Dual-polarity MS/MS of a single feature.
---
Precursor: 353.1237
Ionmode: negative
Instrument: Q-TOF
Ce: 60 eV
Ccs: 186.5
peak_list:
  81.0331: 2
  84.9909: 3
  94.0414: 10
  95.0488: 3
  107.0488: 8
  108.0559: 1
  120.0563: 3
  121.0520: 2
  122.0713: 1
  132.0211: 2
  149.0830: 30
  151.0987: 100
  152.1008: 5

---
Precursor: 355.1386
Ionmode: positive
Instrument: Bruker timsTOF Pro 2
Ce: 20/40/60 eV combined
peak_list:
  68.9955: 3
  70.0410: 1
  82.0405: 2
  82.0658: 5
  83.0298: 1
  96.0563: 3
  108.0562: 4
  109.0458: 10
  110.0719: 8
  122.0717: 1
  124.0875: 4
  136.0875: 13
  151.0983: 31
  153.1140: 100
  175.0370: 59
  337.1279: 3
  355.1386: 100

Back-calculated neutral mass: 354.1310 from 353.1237 as [M-H]-; 354.1313 from 355.1386 as [M+H]+.
FORMULA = C16H17F3N4O2
FRAGMENTS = from the [M-H]- precursor, 151.0987 C7H11N4-, 149.0830 C7H9N4-, 120.0563 C6H6N3-, 107.0488 C7H7O-, 94.0414 C4H4N3-
SMILES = O=C(Cc1ccc(OC(F)(F)F)cc1)N1CCC(c2nnc[nH]2)CC1
